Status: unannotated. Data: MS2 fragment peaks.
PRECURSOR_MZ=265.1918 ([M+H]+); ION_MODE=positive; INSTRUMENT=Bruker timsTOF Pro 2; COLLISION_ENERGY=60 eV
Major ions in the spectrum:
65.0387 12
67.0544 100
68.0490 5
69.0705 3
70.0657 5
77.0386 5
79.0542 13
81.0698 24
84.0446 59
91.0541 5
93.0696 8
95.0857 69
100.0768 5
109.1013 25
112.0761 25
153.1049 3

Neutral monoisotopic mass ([M+H]+): 265.1918 - 1.0073 = 264.1845 Da
At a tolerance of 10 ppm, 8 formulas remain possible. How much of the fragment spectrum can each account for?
C8H24N8S +0.2 ppm, 88%
C12H25FN2O3 -1.5 ppm, 5%
C15H24N2O2 +2.8 ppm, 100%
C8H21FN8O +8.7 ppm, 87%
Best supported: C15H24N2O2, mass error +2.8 ppm, RDBE 5.
The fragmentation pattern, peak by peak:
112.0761 C6H10NO+, loss of C9H15NO
109.1013 C8H13+, loss of C7H12N2O2
95.0857 C7H11+, loss of C8H14N2O2
84.0446 C4H6NO+, loss of C11H19NO
81.0698 C6H9+, loss of C9H16N2O2
79.0542 C6H7+, loss of C9H18N2O2
67.0544 C5H7+, loss of C10H18N2O2
Candidate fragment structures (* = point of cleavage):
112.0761 *CCC1CCC(=O)N1
109.1013 *CC1CC2CCC1C2
95.0857 *C1CC2CCC1C2
84.0446 *C1CCC(=O)N1
Top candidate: 2-{bicyclo[2.2.1]heptan-2-yl}-N-{2-[(2S)-5-oxopyrrolidin-2-yl]ethyl}acetamide, C15H24N2O2, SMILES O=C(CC1CC2CCC1C2)NCCC1CCC(=O)N1
